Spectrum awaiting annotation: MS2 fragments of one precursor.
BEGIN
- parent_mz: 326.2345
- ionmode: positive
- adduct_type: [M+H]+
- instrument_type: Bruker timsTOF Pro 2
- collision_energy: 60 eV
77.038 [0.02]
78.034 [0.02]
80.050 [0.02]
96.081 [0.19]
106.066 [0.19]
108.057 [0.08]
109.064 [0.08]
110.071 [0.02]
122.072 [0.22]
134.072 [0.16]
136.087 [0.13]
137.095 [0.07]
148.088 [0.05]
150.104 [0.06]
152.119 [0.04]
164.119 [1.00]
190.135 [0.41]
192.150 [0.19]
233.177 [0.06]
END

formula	C19H27N5
smiles	C1(c2nnc3n2CCCCC3)CCCN(CCc2ccncc2)C1
